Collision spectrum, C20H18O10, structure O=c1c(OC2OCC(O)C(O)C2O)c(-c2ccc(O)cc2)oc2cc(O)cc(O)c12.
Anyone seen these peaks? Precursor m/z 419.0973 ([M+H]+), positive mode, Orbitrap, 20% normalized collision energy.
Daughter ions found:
big peaks, above 30% of base peak | 287.0553 [C15H11O6+]
mid-size peaks, 5-30% | 73.0280 [C3H5O2+]
